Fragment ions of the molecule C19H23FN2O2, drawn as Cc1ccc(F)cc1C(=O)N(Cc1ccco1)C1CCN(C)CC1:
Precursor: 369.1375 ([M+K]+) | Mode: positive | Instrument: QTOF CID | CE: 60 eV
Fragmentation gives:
STRONG (over 30%) at m/z 91.0545	118.0656.
MEDIUM (5 to 30%) at m/z 117.0577	210.0591.
WEAK (up to 5%) at m/z 65.0383	77.0386	128.0622	129.0696	130.0657	131.0728	144.0811	277.1452.
CCS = 182.5
